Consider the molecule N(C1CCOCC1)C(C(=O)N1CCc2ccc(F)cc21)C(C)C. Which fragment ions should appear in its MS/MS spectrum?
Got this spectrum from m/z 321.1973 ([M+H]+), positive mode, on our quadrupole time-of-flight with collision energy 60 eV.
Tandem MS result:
strong (>30%): 112.113 [C7H14N+] 150.072 [C9H9FN+] 67.054 [C5H7+] 72.081 [C4H10N+]
medium (5-30%): 135.049 [C8H6FN+] 84.080 [C5H10N+] 136.056 [C8H7FN+] 146.041 [C9H5FN+] 70.065 [C4H8N+] 86.096 [C5H12N+] 156.139 [C9H18NO+] 138.072 [C8H9FN+]
CCS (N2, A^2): 179.8
